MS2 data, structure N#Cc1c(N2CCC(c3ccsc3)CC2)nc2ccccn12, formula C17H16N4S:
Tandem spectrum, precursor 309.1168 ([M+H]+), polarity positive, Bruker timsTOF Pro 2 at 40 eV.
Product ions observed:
HIGH, above 30% of base peak | 171.0670
MID, 5-30% | 144.0560 / 169.0513 / 170.0717 / 172.0747 / 197.0828 / 225.1141 / 266.0754
LOW, below 5% | 123.0268 / 143.0484 / 199.0986 / 309.1177
